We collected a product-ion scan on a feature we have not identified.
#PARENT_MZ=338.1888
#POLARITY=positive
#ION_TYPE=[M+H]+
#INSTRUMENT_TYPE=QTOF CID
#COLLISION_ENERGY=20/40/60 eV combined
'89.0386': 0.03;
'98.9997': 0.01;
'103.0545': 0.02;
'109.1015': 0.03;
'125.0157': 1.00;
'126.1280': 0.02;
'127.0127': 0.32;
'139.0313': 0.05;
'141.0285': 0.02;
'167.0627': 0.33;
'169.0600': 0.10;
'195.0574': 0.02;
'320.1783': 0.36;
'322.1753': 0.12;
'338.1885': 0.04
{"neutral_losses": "H2O (water) to 320.1783", "diagnostic_ions": "125.0157 = chlorobenzyl", "formula": "C19H28ClNO2", "groups": "amide; alcohol; benzene ring; piperidine; aryl chloride", "smiles": "CCCC1(O)CCN(C(=O)C(C)(C)Cc2cccc(Cl)c2)CC1"}
